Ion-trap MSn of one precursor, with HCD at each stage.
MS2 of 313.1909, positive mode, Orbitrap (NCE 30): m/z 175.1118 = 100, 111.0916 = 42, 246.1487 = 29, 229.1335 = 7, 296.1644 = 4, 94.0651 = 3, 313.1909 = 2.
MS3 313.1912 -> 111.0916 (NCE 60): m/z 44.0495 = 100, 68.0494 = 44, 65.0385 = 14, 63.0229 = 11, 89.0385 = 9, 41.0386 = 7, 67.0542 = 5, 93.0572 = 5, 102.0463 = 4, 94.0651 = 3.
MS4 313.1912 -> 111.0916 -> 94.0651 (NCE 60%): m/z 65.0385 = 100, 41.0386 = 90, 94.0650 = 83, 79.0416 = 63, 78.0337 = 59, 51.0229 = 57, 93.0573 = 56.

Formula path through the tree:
C19H25N2O2+ -(C13H14O2)-> C6H11N2+ -(H3N)-> C6H8N+
{"adduct": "[M+H]+", "formula": "C19H24N2O2", "smiles": "CC1(C)CCc2cc(CC(=O)NCCn3cccc3)ccc2O1", "name": "2-(2,2-dimethyl-3,4-dihydro-2H-chromen-6-yl)-N-[2-(1H-pyrrol-1-yl)ethyl]acetamide"}
